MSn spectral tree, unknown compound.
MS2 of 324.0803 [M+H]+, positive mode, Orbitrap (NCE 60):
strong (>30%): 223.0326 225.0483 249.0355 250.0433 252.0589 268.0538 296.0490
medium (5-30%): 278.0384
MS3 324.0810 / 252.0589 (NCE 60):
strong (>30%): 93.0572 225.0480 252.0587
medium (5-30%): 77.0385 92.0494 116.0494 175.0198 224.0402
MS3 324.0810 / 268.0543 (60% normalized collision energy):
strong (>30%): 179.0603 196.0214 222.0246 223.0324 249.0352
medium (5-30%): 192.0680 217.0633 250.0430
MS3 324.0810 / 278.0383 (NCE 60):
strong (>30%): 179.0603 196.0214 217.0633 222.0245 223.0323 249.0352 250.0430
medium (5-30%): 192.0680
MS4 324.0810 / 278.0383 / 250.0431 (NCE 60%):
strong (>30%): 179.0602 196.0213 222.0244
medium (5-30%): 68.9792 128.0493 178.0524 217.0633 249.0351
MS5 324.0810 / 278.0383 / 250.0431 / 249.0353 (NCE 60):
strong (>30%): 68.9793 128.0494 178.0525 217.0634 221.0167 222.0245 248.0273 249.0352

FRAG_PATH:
C17H14N3O2S+, minus C3H4O2 gives C14H10N3S+
C17H14N3O2S+, minus C3H4O gives C14H10N3OS+
C17H14N3O2S+, minus C2H6O gives C15H8N3OS+, minus CO gives C14H8N3S+, minus H gives C14H7N3S+
Formula: C17H13N3O2S
Smiles: c1cccc(N2C=Nc3c(C(=O)OCC)sc4nccc2c34)c1
